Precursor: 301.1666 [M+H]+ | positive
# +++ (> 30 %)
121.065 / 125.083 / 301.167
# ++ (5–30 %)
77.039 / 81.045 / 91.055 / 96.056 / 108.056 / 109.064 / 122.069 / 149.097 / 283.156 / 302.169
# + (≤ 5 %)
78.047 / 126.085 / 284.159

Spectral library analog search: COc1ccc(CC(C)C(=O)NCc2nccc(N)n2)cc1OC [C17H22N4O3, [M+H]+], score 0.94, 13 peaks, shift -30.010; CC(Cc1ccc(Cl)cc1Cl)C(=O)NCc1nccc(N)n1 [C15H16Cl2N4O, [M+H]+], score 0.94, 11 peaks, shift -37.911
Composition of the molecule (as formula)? C16H20N4O2
Propose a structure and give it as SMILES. COc1ccc(CC(C)C(=O)NCc2nccc(N)n2)cc1
Instrument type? Bruker timsTOF Pro 2
Energy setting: 20/40/60 eV combined
CCS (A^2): 167.2
